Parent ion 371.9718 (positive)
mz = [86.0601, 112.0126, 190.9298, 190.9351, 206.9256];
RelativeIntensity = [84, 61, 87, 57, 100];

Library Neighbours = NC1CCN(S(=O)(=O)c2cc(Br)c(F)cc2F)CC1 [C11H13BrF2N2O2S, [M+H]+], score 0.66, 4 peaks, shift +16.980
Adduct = [M+H]+
Formula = C11H12BrF2NO4S
Smiles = O=S(=O)(c1cc(Br)c(F)cc1F)N1CCOC(CO)C1
Instrument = Bruker timsTOF Pro 2
Collision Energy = 60 eV
Ccs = 175.1
